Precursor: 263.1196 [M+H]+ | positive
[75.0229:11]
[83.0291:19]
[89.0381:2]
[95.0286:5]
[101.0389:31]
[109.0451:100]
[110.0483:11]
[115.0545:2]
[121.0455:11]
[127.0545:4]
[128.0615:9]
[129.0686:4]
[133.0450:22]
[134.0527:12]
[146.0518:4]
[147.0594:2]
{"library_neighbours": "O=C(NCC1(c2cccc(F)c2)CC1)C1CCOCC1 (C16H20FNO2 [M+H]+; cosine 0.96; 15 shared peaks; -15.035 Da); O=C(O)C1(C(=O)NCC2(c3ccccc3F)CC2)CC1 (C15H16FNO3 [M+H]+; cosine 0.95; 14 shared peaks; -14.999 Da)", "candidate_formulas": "C9H18F4N2S (-1.4 ppm), C14H15FN2O2 (+2.2 ppm), C12H20FO3P (-4.1 ppm), C11H19ClF4 (+4.5 ppm); 17 CHNOPSFCl formulas within 10 ppm", "formula": "C14H15FN2O2", "smiles": "COCc1noc(C2(c3cccc(F)c3)CCC2)n1", "name": "5-[1-(3-fluorophenyl)cyclobutyl]-3-(methoxymethyl)-1,2,4-oxadiazole", "instrument": "Bruker timsTOF Pro 2", "collision_energy": "60 eV", "ccs": "155.1"}
